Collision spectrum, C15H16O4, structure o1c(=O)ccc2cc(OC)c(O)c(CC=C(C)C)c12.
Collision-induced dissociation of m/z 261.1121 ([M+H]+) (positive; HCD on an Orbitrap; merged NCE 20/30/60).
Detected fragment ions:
Product m/z	height	Ion
261.1123	9	C15H17O4+
205.0500	100	C11H9O4+
190.0265	9	C10H6O4+
162.0314	36	C9H6O3+
149.0600	3	C9H9O2+
134.0362	11	C8H6O2+
131.0491	3	C9H7O+
121.0648	8
106.0412	4
103.0542	2
95.0491	2
91.0541	6	C7H7+
78.0462	2
